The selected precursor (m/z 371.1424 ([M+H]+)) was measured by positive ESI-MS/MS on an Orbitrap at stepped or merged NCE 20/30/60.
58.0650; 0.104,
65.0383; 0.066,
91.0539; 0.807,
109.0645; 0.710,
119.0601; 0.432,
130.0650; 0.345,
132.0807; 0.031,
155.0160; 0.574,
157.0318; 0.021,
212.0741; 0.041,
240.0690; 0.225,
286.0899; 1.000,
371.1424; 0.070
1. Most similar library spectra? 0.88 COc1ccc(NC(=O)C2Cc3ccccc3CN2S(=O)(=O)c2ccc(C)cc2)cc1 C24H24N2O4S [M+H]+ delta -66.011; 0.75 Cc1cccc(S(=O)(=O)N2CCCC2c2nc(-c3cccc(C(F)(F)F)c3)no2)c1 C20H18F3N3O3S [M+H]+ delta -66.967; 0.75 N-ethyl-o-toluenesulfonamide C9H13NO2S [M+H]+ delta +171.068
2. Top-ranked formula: C20H22N2O3S
3. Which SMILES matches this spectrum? Cc1ccc(S(=O)(=O)N2Cc3ccccc3CC2C(=O)N2CCC2)cc1
